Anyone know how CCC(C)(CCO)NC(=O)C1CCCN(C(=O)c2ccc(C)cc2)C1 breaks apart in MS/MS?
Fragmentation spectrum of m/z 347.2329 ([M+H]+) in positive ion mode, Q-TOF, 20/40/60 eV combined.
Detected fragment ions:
strong, 30-100%: 91.055 [C7H7+],119.050 [C8H7O+],230.119 [C14H16NO2+],247.145 [C14H19N2O2+],347.234 [C20H31N2O3+]. medium, 5-30%: 229.135 [C14H17N2O+],248.137,329.223 [C20H29N2O2+]. weak, 0-5%: 111.092 [C6H11N2+],202.123 [C13H16NO+].
